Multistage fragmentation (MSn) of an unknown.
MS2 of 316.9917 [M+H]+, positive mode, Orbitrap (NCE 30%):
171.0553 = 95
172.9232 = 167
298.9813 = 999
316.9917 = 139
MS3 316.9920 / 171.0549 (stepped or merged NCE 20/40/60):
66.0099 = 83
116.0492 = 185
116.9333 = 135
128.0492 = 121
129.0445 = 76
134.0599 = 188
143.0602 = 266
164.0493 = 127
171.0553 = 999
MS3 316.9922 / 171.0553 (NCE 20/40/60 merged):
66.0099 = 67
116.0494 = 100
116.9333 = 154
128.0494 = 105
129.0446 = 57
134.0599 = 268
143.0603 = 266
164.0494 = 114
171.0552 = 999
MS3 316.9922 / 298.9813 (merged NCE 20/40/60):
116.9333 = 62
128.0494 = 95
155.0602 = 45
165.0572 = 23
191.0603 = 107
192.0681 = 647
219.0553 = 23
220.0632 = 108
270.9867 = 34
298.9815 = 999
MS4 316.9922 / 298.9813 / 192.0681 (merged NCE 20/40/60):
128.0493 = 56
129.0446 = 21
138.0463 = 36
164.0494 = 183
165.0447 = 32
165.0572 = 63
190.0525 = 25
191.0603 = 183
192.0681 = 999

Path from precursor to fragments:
C14H10BrN2O2+, minus C4H3BrO gives C10H7N2O+
C14H10BrN2O2+, minus C4H3BrO gives C10H7N2O+
C14H10BrN2O2+, minus H2O gives C14H8BrN2O+, minus CBrO gives C13H8N2+
Formula: C14H9BrN2O2. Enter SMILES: O=C(Nc1cccc2cccnc12)c1ccc(Br)o1.
